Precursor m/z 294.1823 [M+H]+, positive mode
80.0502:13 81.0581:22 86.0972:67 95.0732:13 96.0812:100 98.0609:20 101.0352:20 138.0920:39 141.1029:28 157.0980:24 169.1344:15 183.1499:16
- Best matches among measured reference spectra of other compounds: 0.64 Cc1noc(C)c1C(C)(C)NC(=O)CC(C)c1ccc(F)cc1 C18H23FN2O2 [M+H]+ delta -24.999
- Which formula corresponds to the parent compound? C15H23N3O3
- What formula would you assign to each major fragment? 138.0920 C8H12NO+, 96.0812 C6H10N+, 86.0972 C5H12N+
- What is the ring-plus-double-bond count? 6
- Please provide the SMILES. CCC(C)C1NC(=O)N(CC(C)c2c(C)noc2C)C1=O
- Identify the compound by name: (5S)-5-[(2S)-butan-2-yl]-3-[2-(3,5-dimethyl-1,2-oxazol-4-yl)propyl]imidazolidine-2,4-dione
- Which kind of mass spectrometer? Bruker timsTOF Pro 2
- Which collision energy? 40 eV
- CCS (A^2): 168.1
